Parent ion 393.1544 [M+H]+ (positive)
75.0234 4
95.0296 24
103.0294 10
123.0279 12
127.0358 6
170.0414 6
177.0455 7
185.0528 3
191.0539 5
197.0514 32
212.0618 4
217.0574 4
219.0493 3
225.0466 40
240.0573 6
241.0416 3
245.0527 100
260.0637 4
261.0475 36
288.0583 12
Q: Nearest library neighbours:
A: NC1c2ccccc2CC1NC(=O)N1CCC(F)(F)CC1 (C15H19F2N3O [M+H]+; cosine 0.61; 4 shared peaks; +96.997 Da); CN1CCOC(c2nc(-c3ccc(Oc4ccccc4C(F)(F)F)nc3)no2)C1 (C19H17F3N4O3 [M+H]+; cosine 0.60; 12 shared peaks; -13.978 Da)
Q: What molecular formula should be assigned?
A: C19H19F3N4O2
Q: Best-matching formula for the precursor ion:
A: C19H20F3N4O2+
Q: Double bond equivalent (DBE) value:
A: 11
Q: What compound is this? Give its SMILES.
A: CC(C)CC(N)c1nc(-c2ccc(Oc3ccccc3C(F)(F)F)nc2)no1
Q: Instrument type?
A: Bruker timsTOF Pro 2
Q: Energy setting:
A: 60 eV
Q: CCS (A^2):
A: 197.3
